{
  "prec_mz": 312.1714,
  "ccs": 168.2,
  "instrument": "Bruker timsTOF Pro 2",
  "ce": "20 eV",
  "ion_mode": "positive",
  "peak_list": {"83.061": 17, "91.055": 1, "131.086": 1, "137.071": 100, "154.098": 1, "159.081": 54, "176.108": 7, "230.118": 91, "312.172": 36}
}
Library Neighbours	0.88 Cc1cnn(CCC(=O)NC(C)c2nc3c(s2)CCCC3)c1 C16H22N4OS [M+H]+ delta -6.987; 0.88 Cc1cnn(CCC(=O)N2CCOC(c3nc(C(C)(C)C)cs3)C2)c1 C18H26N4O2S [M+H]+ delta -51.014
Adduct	[M+H]+
Neutral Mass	311.1634
Formula	C18H21N3O2
Fragments	230.118 C14H16NO2+, 159.081 C11H11O+, 137.071 C7H9N2O+
Groups	amide; benzene ring; pyrazole; alkyne
Smiles	Cc1cnn(CCC(=O)NCCc2ccc(OCC#C)cc2)c1
Name	3-(4-methyl-1H-pyrazol-1-yl)-N-{2-[4-(prop-2-yn-1-yloxy)phenyl]ethyl}propanamide
